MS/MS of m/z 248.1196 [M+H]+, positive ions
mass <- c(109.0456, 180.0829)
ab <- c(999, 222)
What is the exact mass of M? 247.1121
Formula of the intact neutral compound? C13H14FN3O
Functional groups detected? amide, benzene ring, imidazole, aryl fluoride
Propose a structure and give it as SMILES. O=C(Cc1ccccc1F)NCCn1ccnc1
Which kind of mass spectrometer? Bruker timsTOF Pro 2
Which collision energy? 40 eV
Collision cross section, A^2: 150.9
